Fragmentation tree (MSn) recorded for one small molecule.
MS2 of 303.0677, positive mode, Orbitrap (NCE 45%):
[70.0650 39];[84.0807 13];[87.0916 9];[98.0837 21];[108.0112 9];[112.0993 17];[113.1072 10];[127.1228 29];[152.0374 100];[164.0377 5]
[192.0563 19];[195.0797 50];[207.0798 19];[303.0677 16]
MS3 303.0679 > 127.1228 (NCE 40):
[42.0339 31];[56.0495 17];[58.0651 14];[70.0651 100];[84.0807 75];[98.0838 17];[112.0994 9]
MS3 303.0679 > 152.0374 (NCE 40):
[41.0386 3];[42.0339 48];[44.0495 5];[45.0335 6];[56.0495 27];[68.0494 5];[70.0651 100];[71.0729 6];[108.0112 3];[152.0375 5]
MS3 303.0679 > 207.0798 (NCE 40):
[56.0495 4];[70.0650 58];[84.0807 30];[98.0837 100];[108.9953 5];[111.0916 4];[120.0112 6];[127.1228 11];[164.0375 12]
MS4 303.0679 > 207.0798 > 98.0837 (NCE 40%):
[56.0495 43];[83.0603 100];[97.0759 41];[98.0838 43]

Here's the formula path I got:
C8H19N2O6S2+ -(CH4O6S2)-> C7H15N2+
C8H19N2O6S2+ -(C4H9NO3S)-> C4H10NO3S+
C8H19N2O6S2+ -(CH4O3S)-> C7H15N2O3S+ -(C2H5O3S)-> C5H10N2+
adduct: [M+H]+
formula: C8H18N2O6S2
class: Diazinanes / Piperazines
name: PIPES
smiles: O=S(=O)(O)CCN1CCN(CCS(=O)(=O)O)CC1
